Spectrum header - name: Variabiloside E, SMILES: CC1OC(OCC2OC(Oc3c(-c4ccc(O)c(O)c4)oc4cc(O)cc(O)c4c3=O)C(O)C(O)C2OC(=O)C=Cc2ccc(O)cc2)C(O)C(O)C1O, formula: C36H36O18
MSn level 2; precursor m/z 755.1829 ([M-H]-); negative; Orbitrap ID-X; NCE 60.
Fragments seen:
m/e | 271.0234 | 300.0257 | 255.0287 | 243.0289 | 151.0036 | 178.9984 | 227.0343 | 107.0139 | 254.0208 | 283.1692 | 299.0184 | 226.0271 | 272.0316 | 301.0337 | 108.0215
Abundance | 1000 | 497 | 483 | 170 | 124 | 52 | 51 | 37 | 36 | 29 | 26 | 25 | 24 | 22 | 20
assignment | C14H7O6- | C15H8O7- | C14H7O5- | C13H7O5- | C7H3O4- | - | C13H7O4- | C6H3O2- | C14H6O5- | - | C15H7O7- | C13H6O4- | C14H8O6- | C15H9O7- | C6H4O2-
